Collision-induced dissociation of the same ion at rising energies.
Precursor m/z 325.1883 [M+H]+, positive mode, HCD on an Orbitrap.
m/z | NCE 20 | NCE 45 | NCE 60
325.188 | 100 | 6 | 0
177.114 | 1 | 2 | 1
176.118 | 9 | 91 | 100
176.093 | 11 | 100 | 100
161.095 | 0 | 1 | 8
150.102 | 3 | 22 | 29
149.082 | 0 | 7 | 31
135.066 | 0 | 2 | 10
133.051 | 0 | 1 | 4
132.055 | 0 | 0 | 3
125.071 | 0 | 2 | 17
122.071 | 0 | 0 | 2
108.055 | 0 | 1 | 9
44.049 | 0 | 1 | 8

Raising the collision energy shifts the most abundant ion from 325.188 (C16H21N8+) to 176.093 (C8H10N5+).
- From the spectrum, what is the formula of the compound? C16H20N8
- SMILES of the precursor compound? Cc1cc(C)nc(N2CCN(c3ncnc4ncn(C)c34)CC2)n1
- What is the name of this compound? 6-[4-(4,6-dimethylpyrimidin-2-yl)piperazin-1-yl]-7-methyl-7H-purine
